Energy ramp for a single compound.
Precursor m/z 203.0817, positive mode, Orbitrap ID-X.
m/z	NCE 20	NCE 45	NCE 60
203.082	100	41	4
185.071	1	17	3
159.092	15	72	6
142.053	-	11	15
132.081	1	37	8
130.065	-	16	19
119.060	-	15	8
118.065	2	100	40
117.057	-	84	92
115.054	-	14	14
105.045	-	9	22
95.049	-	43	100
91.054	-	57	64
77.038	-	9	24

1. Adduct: [M+H]+
2. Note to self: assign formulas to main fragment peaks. 185.071 C11H9N2O+; 159.092 C10H11N2+; 142.053 C9H6N2+; 77.038 C6H5+
3. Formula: C11H10N2O2
4. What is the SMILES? Cc1c(C(=O)O)cnn1-c1ccccc1
